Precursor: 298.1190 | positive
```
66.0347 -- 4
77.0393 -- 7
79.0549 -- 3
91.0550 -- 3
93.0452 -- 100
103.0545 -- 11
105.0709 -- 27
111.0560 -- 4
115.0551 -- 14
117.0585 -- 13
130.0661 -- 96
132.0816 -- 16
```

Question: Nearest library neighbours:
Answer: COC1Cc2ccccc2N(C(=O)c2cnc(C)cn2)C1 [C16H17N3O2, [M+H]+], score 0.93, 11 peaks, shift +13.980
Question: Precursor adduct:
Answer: [M+H]+
Question: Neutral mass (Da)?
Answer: 297.1113
Question: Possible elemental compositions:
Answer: C16H15N3O3 (+1.3 ppm), C12H19F3NO2P (+3.9 ppm), C11H16ClN7O (+4.2 ppm), C10H17F2N3O5 (-6.4 ppm), C8H20ClN7OS (-7.2 ppm); 32 CHNOPSFCl formulas within 10 ppm
Question: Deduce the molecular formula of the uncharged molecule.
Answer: C16H15N3O3
Question: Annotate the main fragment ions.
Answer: 130.0661 C9H8N+, 105.0709 C8H9+, 93.0452 C5H5N2+
Question: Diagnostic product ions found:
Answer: 91.0550 = benzyl/tropylium, 77.0393 = phenyl
Question: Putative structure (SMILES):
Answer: Cc1cnc(C(=O)N2Cc3ccccc3CC2C(=O)O)cn1
Question: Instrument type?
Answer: Bruker timsTOF Pro 2
Question: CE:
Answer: 60 eV
Question: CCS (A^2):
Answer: 166.1
